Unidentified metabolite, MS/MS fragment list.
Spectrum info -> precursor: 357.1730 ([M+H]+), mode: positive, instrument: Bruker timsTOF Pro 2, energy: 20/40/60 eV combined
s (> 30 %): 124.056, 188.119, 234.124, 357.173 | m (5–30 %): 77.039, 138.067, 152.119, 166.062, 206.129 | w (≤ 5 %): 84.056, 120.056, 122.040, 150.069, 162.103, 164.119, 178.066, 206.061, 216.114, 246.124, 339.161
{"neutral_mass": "356.1649", "precursor_ion": "C19H22FN4O2+", "formula": "C19H21FN4O2", "name": "N-(5-cyclopentyl-1H-pyrazol-3-yl)-1-(2-fluorophenyl)-5-oxopyrrolidine-3-carboxamide", "smiles": "C1CCCC1c1cc(NC(=O)C2CC(=O)N(c3ccccc3F)C2)n[nH]1"}
